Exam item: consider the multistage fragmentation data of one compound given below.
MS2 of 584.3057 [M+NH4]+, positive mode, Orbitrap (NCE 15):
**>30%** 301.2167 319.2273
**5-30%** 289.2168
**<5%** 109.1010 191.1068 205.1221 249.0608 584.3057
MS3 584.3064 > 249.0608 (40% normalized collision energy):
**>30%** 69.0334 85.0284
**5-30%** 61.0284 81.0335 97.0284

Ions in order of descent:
C29H46NO11+ -(C20H33NO3)-> C9H13O8+
formula	C29H42O11
smiles	C=C1CCC2C(C)(COC3OC(COC(=O)CC(=O)O)C(O)C(O)C3O)CCCC2(C)C1CCC1=CCOC1=O
